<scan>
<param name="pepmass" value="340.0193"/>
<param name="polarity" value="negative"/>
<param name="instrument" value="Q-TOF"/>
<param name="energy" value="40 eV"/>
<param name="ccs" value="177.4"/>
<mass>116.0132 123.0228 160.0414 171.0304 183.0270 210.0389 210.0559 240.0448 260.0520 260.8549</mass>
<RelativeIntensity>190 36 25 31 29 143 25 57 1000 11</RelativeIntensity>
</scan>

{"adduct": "[M-H]-", "candidate_formulas": "C15H10ClF2NO4 (-0.2 ppm), C17H12NO3PS (-2.9 ppm), C12H10ClFN5O2P (+6.2 ppm), C14H5F2N7S (-8.6 ppm); 115 CHNOPSFCl formulas within 10 ppm", "formula": "C15H10ClF2NO4", "fragments": "260.0520 C14H8F2NO2-; 240.0448 C14H7FNO2-; 116.0132 C7H2NO-", "rdbe": "10", "smiles": "C(F)(F)Oc1cccc(C(=O)Nc2ccc(Cl)c(C(=O)O)c2)c1", "name": "2-chloro-5-[3-(difluoromethoxy)benzamido]benzoic acid"}
